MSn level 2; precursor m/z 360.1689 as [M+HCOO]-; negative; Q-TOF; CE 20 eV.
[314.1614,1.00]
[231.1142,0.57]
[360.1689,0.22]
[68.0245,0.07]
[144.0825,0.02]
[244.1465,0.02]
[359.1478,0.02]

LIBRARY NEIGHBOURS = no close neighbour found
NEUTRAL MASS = 315.1695
FORMULA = C16H21N5O2
RDBE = 9
GROUPS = amide; alcohol; pyridine; piperidine
SMILES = CCc1cncc(C(=O)N2CCCC(O)(Cn3ccnn3)C2)c1
